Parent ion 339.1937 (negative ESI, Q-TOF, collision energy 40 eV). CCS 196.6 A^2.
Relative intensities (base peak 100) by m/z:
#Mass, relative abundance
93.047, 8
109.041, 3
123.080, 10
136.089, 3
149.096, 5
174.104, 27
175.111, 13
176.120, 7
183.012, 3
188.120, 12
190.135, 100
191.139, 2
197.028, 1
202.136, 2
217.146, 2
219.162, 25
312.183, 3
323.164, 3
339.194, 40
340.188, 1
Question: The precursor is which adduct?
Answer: [M-H]-
Question: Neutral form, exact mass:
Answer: 340.2012
Question: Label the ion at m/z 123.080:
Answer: C8H11O-
Question: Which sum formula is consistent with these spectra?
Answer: C18H24N6O
Question: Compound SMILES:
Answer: Cc1ncncc1C(=O)N1CC(c2nc(C(C)C)n[nH]2)C(C2CC2)C1
